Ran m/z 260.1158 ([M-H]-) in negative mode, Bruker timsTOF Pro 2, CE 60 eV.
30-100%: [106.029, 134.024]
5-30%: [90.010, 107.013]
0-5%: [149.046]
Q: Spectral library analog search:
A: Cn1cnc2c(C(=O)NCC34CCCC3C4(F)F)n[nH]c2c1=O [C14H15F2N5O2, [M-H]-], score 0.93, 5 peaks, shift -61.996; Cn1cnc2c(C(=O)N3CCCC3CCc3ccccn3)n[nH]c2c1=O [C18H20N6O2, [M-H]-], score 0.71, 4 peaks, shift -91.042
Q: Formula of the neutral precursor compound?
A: C12H15N5O2
Q: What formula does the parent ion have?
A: C12H14N5O2-
Q: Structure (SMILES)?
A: C(=O)(NC1CC1(C)C)c1n[nH]c2c(=O)n(C)cnc12
